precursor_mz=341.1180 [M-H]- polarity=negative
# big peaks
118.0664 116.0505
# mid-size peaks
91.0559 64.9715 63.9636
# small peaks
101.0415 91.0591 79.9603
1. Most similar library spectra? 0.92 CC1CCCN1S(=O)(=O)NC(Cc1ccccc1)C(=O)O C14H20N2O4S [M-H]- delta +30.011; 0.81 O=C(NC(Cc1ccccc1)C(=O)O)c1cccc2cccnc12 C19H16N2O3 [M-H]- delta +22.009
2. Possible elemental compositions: C15H22N2O5S (+1.0 ppm), C10H20ClF5N4O (+2.0 ppm), C13H19ClF4N4 (+5.4 ppm), C13H16F6N4 (-7.7 ppm); 74 CHNOPSFCl formulas within 10 ppm
3. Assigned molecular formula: C15H22N2O5S
4. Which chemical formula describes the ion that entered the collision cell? C15H21N2O5S-
5. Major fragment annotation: 118.0664 C8H8N-; 116.0505 C8H6N-; 64.9715 HO2S-
6. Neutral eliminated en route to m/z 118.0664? C7H13NO5S
7. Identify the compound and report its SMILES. COC1CCN(S(=O)(=O)NC(Cc2ccccc2)C(=O)O)CC1
8. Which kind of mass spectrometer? Bruker timsTOF Pro 2
9. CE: 60 eV
10. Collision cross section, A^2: 180.6
